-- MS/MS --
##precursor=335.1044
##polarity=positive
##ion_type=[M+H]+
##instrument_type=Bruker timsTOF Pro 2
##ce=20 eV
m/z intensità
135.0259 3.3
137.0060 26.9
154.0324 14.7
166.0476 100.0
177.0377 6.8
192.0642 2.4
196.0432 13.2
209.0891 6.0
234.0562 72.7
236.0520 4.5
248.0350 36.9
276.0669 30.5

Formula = C14H17F3N2O2S
Smiles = FC(F)(F)CN(C(=O)CC(NC(C)=O)c1cccs1)C1CC1
Name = N-cyclopropyl-3-acetamido-3-(thiophen-2-yl)-N-(2,2,2-trifluoroethyl)propanamide
